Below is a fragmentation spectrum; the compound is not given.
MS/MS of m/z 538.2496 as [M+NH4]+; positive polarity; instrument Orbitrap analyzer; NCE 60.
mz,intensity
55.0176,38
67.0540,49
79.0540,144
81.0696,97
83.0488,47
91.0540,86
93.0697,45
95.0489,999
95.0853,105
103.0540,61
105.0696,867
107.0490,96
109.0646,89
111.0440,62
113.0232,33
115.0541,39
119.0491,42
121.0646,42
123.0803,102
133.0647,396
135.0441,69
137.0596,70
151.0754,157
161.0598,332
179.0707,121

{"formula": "C23H36O13", "groups": "ester; alcohol; glycoside", "smiles": "C(OC1OC(CO)C(O)C(O)C1O)C1=COC(OC(=O)CC(C)C)C2C1CC(O)C2(O)COC(C)=O", "reported_from": "Viburnum suspensum"}
